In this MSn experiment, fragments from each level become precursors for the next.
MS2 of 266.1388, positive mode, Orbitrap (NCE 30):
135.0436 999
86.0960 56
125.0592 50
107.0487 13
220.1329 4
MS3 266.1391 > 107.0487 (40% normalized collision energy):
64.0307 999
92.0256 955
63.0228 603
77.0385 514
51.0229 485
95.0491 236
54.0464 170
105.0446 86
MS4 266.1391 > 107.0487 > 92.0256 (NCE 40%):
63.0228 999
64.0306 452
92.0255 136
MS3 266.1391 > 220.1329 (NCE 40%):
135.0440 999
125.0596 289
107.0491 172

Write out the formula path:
C14H20NO4+ -(C7H13NO3)-> C7H7O+ -(CH3)-> C6H4O+
C14H20NO4+ -(CH2O2)-> C13H18NO2+
adduct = [M+H]+
formula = C14H19NO4
smiles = COc1cccc(C(=O)NC(CC(C)C)C(=O)O)c1
name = N-(3-methoxybenzoyl)leucine
